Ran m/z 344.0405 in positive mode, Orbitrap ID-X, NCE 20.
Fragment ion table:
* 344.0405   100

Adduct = [M+H]+
Formula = C17H13NO3S2
